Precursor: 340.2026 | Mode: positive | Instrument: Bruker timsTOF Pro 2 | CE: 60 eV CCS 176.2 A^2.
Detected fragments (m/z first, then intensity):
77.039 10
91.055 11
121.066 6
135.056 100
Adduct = [M+H]+
Formula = C20H25N3O2
Groups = amide; methoxy; benzene ring; piperidine; pyrazole
Smiles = COc1ccccc1CC1CCCN(C(=O)c2n[nH]c3c2CCC3)C1
